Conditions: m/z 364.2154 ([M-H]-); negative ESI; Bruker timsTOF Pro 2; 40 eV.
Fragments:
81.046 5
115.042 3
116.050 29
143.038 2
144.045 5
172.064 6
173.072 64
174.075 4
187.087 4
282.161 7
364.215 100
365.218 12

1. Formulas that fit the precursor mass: C21H27N5O (+3.1 ppm), C18H33F2NO2S (+7.3 ppm), C15H32FN5O2S (-9.3 ppm); 24 CHNOPSFCl formulas within 10 ppm
2. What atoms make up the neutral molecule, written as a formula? C21H27N5O
3. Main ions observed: 282.161 C17H20N3O-; 173.072 C10H9N2O-; 116.050 C8H6N-
4. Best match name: N-methyl-N-{[(2R,3S)-1-methyl-2-(1-methyl-1H-pyrazol-4-yl)piperidin-3-yl]methyl}-1H-indole-7-carboxamide
5. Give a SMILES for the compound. CN(CC1CCCN(C)C1c1cnn(C)c1)C(=O)c1cccc2cc[nH]c12
